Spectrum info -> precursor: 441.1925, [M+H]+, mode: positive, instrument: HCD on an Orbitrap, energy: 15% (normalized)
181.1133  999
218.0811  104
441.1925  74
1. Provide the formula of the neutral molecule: C23H25FN4O4
2. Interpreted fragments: 218.0811 C12H12NO3+, 181.1133 C10H14FN2+
3. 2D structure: O=C(NC1CC(=O)N(c2ccc3c(c2)OCCO3)C1)N1CCN(c2ccc(F)cc2)CC1
